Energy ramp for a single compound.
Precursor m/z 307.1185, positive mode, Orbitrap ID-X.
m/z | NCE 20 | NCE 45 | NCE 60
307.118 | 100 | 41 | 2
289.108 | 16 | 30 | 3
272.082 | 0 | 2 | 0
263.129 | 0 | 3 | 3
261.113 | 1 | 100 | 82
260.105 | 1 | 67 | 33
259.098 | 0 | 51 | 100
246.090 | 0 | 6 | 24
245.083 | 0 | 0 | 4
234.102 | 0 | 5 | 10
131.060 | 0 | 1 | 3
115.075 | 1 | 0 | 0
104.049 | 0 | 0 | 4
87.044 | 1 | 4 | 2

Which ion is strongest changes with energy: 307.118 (C17H15N4O2+) at the low end, 259.098 (C16H11N4+) at the high end.
adduct: [M+H]+
fragments: 289.108 C17H13N4O+, 261.113 C16H13N4+, 260.105 C16H12N4+, 259.098 C16H11N4+
formula: C17H14N4O2
smiles: Cc1ccc(C(=O)O)cc1Nc1nccc(-c2cccnc2)n1
